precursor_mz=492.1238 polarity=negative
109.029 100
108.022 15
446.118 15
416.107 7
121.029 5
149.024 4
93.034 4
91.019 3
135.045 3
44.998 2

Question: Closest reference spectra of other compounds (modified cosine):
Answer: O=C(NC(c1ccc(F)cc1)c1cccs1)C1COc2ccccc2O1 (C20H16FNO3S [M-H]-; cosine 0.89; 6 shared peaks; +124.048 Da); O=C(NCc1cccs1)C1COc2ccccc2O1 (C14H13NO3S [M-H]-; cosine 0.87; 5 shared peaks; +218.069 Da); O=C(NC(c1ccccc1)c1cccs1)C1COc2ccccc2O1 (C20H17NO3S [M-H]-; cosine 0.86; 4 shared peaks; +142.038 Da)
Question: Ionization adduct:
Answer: [M+HCOO]-
Question: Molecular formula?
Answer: C24H21N3O4S
Question: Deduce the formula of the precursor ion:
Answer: C25H22N3O6S-
Question: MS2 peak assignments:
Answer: 446.118 C24H20N3O4S-; 416.107 C23H18N3O3S-; 121.029 C7H5O2-; 109.029 C6H5O2-; 108.022 C6H4O2-
Question: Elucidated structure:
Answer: CCN1C(=O)c2cccnc2Sc2cc(CNC(=O)C3COc4ccccc4O3)ccc21
Question: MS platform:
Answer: Orbitrap ID-X, MSn scans merged into one pseudo-MS2
Question: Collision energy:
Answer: merged NCE 15/20/40/60
